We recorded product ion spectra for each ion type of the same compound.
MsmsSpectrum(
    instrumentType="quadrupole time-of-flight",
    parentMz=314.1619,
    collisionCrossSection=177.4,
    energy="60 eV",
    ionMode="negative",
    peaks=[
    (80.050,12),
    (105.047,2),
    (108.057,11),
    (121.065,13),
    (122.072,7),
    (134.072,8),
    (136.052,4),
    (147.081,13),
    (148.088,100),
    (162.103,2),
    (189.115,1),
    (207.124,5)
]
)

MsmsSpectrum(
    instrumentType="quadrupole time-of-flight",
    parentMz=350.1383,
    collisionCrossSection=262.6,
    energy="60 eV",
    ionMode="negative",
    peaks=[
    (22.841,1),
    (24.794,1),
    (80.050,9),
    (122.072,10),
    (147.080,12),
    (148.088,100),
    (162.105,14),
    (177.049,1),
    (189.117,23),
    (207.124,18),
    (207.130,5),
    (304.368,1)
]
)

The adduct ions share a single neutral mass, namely 315.1692 from 314.1619 as [M-H]-, 315.1689 from 350.1383 as [M+Cl]-.
1. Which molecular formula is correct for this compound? C16H21N5O2
2. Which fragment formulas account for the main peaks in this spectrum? from the [M-H]- precursor, 148.088 C8H10N3-; 134.072 C7H8N3-; 122.072 C6H8N3-; 108.057 C5H6N3-; 80.050 C5H6N-
3. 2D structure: Cc1cc[nH]c1C(=O)NCC1CCC(c2nc(C3CC3)n[nH]2)O1
